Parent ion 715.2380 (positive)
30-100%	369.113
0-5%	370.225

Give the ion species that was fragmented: [2M+Na]+. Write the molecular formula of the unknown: C17H16F2N4O2. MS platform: Bruker timsTOF Pro 2. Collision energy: 20 eV. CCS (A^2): 259.8.
